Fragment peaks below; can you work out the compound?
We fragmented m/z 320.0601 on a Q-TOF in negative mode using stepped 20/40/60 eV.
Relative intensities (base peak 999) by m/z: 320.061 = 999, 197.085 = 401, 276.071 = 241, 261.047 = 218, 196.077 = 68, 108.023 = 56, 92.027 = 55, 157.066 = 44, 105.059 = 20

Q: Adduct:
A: [M-H]-
Q: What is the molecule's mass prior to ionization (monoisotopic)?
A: 321.0671
Q: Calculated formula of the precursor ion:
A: C15H14NO5S-
Q: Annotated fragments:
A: 276.071 C14H14NO3S-; 261.047 C13H11NO3S-; 92.027 C6H4O-
Q: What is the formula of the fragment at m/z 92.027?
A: C6H4O-
Q: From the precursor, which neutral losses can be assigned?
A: CO2 (carbon dioxide) to 276.071
Q: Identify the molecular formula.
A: C15H15NO5S
Q: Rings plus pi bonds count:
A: 9
Q: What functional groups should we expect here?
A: carboxylic acid; methoxy; aniline nitrogen; sulfonamide; benzene ring
Q: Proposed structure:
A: COc1ccc(S(=O)(=O)Nc2ccc(C(=O)O)c(C)c2)cc1
